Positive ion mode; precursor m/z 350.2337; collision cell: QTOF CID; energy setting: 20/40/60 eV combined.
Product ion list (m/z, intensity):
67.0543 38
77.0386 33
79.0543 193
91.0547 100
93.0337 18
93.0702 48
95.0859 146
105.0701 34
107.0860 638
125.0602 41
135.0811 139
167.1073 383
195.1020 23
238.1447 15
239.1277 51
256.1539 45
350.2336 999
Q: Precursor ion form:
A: [M+H]+
Q: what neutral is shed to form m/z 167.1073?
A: C10H17NO2
Q: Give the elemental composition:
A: C20H31NO4
Q: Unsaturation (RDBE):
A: 6
Q: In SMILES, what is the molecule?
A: O1CCN(C(=O)C23CCC(C(=O)OC)(CC2)CC3)CC12CCCCC2
